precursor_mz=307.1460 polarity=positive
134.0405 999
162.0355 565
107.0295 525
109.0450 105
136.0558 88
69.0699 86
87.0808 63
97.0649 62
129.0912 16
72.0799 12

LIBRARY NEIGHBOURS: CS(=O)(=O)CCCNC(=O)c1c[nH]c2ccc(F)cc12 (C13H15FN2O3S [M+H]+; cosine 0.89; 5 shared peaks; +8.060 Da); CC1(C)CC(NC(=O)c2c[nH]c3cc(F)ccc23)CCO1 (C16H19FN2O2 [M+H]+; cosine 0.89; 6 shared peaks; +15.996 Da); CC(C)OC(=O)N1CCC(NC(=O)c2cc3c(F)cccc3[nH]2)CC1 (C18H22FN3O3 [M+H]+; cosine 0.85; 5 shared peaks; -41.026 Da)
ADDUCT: [M+H]+
FORMULA: C16H19FN2O3
SMILES: CCC(C)(CC(=O)OC)NC(=O)c1c[nH]c2cc(F)ccc12
INSTRUMENT: Bruker timsTOF Pro 2
COLLISION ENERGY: 60 eV
CCS: 169.4
